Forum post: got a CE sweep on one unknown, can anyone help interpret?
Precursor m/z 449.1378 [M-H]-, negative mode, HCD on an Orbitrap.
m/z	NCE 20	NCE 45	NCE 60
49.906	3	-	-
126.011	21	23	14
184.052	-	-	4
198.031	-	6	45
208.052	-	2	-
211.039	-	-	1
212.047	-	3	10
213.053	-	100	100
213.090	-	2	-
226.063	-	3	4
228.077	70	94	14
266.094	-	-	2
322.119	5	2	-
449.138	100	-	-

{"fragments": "228.077 C12H10N3O2-; 212.047 C11H6N3O2-", "formula": "C24H23ClN4O3", "smiles": "COc1cc2ncc(C#N)c(N3CCC(C(=O)Nc4cccc(Cl)c4)CC3)c2cc1OC", "name": "N-(3-CHLOROPHENYL)-1-(3-CYANO-6,7-DIMETHOXYQUINOLIN-4-YL)PIPERIDINE-4-CARBOXAMIDE"}
